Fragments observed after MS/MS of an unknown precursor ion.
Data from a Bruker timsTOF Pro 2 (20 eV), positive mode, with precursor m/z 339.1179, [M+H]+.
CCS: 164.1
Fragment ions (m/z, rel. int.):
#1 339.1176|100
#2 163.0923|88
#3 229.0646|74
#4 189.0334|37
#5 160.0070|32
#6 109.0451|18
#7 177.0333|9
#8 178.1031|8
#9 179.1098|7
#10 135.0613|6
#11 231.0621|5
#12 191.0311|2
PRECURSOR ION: C16H20FN2O3S+
FRAGMENTS: 229.0646 C9H13N2O3S+, 163.0923 C11H12F+, 160.0070 C5H6NO3S+
DIAGNOSTIC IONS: 109.0451 = fluorobenzyl
FORMULA: C16H19FN2O3S
SMILES: Cc1noc(C)c1S(=O)(=O)N1CCCC1Cc1cccc(F)c1
